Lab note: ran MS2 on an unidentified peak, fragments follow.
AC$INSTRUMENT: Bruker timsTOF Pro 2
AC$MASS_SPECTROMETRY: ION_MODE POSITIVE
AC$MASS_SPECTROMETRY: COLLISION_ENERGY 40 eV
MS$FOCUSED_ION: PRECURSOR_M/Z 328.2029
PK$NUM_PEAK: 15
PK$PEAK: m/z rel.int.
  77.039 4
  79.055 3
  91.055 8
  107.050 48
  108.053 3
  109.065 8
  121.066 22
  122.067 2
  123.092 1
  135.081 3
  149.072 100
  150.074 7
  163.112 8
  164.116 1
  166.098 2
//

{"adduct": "[M+H]+", "formula": "C19H25N3O2", "smiles": "CC(C)COc1ccccc1CNC(=O)c1cnn2c1CCCC2"}
